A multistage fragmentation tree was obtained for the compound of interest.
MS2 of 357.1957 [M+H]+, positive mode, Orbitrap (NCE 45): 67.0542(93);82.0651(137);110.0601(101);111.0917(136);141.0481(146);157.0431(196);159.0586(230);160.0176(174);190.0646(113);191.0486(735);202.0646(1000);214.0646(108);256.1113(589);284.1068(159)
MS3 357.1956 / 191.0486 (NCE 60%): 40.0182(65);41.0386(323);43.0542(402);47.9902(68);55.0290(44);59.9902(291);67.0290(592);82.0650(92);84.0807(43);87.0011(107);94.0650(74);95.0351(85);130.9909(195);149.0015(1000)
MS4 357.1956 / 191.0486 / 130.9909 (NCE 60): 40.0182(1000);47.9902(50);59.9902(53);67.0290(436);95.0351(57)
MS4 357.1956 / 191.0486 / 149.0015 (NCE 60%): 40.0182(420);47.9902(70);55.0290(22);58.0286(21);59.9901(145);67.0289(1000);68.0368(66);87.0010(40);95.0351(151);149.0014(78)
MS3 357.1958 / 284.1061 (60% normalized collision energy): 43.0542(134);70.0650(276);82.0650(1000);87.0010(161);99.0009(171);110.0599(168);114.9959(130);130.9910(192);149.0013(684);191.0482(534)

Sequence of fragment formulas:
C16H29N4O3S+, minus C10H18N2 gives C6H11N2O3S+, minus C3H8O gives C3H3N2O2S+
C16H29N4O3S+, minus C10H18N2 gives C6H11N2O3S+, minus C3H6 gives C3H5N2O3S+
C16H29N4O3S+, minus C4H11N gives C12H18N3O3S+
1. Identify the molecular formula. C16H28N4O3S
2. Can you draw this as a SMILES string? CCC(C)NC(=O)C1CCN(S(=O)(=O)c2cn(C(C)C)cn2)CC1
3. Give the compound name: N-(BUTAN-2-YL)-1-{[1-(PROPAN-2-YL)-1H-IMIDAZOL-4-YL]SULFONYL}PIPERIDINE-4-CARBOXAMIDE
